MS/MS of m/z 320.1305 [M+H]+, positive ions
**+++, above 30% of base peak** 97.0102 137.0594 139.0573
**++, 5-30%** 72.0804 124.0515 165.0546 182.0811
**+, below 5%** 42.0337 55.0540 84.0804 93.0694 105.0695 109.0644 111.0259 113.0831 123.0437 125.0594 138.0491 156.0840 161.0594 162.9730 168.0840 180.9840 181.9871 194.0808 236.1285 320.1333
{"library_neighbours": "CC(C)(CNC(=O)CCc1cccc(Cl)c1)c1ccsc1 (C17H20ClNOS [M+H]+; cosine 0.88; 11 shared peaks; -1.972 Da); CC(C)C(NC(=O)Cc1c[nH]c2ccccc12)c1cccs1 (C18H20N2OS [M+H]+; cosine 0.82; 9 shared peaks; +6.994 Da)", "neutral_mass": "319.1242", "formula": "C17H21NO3S", "groups": "amide; methoxy; benzene ring; thiophene", "smiles": "COc1ccc(OCC(=O)NCC(C)(C)c2ccsc2)cc1", "instrument": "Orbitrap ID-X", "collision_energy": "NCE 30%"}
